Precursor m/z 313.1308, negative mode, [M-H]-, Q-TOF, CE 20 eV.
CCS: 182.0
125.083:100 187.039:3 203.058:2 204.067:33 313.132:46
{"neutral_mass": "314.1379", "formula": "C16H18N4O3", "precursor_ion": "C16H17N4O3-", "fragments": "204.067 C11H10NO3-, 125.083 C5H9N4-", "smiles": "CCc1nc(CNC(=O)Cc2coc3cc(OC)ccc23)n[nH]1"}
